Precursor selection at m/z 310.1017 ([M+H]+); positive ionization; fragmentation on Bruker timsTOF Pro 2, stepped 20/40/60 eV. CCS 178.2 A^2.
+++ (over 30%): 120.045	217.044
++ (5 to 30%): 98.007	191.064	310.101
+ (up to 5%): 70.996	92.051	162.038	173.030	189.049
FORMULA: C17H15N3OS
SMILES: O=C(Nc1ccccc1)c1ccc(NCc2cscn2)cc1
